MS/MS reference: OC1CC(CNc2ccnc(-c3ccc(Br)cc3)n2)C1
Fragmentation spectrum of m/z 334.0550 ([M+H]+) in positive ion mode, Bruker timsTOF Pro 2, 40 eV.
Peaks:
(67.0544,4) <C5H7+>|(69.0448,11)|(109.0769,5)|(171.0796,6)|(181.9611,9)|(232.9716,11) <C10H6BrN2+>|(249.9977,78) <C10H9BrN3+>|(260.9888,4)|(290.0292,100) <C13H13BrN3+>|(316.0453,8) <C15H15BrN3+>|(334.0559,36) <C15H17BrN3O+>
Collision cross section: 173.2
